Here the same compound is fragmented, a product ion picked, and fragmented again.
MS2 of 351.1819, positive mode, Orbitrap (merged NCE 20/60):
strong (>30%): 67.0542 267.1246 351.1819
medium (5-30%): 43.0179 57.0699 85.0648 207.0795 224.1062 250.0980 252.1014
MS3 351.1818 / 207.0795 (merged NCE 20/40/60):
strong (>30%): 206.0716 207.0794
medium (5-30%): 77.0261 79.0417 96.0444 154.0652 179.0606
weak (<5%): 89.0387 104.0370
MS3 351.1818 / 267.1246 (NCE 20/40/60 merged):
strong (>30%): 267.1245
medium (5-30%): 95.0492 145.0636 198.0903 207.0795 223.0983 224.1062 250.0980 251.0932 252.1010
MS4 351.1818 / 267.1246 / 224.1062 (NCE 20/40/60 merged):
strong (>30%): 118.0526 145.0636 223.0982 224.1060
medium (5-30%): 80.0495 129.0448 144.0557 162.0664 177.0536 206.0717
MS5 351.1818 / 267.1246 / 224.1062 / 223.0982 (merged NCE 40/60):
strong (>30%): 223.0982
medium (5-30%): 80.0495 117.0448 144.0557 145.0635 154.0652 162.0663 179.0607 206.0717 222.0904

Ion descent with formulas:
C20H23N4O2+, minus C5H8O gives C15H15N4O+
Precursor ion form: [M+H]+
Proposed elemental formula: C20H22N4O2
Report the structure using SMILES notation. COc1cccc(Nc2nc(NCC3CCCO3)c3ccccc3n2)c1
